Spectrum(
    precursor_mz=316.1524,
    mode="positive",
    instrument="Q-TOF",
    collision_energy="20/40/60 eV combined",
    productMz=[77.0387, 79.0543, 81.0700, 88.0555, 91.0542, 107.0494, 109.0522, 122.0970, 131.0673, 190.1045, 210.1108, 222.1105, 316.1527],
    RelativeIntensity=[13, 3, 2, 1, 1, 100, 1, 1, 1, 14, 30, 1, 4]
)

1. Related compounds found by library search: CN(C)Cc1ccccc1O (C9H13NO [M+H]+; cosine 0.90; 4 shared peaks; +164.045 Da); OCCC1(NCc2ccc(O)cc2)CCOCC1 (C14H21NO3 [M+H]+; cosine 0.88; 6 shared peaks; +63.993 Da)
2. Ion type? [M+H]+
3. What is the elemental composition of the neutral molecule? C16H20F3NO2
4. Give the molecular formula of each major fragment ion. 210.1108 C9H15F3NO+, 190.1045 C9H14F2NO+, 107.0494 C7H7O+, 79.0543 C6H7+, 77.0387 C6H5+
5. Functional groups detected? amide; phenol; benzene ring; trifluoromethyl
6. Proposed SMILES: c1cc(O)ccc1CN(C)C(=O)C1CCCCC1C(F)(F)F
7. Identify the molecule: N-[(4-hydroxyphenyl)methyl]-N-methyl-2-(trifluoromethyl)cyclohexane-1-carboxamide
